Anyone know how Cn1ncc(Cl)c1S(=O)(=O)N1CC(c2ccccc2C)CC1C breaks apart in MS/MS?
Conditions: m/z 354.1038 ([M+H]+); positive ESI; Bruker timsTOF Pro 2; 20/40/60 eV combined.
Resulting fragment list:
strong (>30%): 354.1048 [C16H21ClN3O2S+]
medium (5-30%): 222.0105 207.9949 178.9686 [C4H4ClN2O2S+] 159.1177 [C12H15+] 131.0865 [C10H11+] 117.0224 [C4H6ClN2+] 116.0143 105.0709 [C8H9+]
weak (<5%): 312.0571 [C13H15ClN3O2S+] 262.0418 [C9H13ClN3O2S+] 195.9952 144.0930 [C11H12+] 132.0830 129.0707 [C10H9+] 117.0707 [C9H9+] 115.0065 [C4H4ClN2+] 91.0552 [C7H7+] 80.0380 [C4H4N2+] 75.9961
